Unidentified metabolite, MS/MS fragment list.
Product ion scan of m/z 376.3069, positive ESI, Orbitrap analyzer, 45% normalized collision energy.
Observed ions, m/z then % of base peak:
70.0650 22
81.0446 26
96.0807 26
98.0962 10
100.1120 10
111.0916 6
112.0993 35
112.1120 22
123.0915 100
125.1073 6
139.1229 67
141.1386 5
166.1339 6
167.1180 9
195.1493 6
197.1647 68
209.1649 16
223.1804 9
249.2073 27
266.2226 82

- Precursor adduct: [M+H]+
- Determine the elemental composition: C21H37N5O
- Which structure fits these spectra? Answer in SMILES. CC(C(=O)N1CCCCCC1)N1CCCN(Cc2nccn2C(C)C)CC1
